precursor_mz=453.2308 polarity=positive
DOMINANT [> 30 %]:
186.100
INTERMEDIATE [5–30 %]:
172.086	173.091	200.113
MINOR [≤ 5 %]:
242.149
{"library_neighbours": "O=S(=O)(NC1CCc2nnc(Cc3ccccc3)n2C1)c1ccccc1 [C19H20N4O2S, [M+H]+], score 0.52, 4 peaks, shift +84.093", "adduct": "[M+Na]+", "candidate_formulas": "C23H34N4O2S (+3.1 ppm), C19H39FO7S (+3.5 ppm), C16H35FN4O8 (-5.4 ppm); 95 CHNOPSFCl formulas within 10 ppm", "formula": "C23H34N4O2S", "fragments": "186.100 C9H13N3Na+; 172.086 C10H10N3+", "groups": "sulfonamide, benzene ring, piperidine", "smiles": "Cc1c(C)c(C)c(S(=O)(=O)N2CCCC(c3nnc4n3CCCCC4)C2)c(C)c1C", "instrument": "Bruker timsTOF Pro 2", "collision_energy": "60 eV", "ccs": "211.5"}
